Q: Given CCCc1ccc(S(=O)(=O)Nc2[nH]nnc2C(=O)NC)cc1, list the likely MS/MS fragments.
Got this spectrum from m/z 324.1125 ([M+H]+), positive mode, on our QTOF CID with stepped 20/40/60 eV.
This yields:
mz,intensity
324.1132,129
183.0477,734
167.0530,109
147.0921,293
124.0623,168
119.0861,553
117.0705,97
91.0547,999
